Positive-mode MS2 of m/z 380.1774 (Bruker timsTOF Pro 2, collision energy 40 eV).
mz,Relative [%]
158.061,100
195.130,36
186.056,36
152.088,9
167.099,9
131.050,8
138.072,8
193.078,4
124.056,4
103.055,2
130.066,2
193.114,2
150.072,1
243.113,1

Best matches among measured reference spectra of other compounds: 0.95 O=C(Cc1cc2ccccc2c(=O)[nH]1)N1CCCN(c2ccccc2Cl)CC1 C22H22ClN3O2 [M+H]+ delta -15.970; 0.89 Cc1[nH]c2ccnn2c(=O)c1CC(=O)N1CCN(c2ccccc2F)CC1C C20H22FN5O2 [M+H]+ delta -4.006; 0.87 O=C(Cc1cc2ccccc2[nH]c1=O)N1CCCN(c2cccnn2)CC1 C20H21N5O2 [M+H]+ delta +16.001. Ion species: [M+H]+. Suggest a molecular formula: C22H22FN3O2. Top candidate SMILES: O=C(Cc1cc2ccccc2c(=O)[nH]1)N1CCCN(c2ccccc2F)CC1.
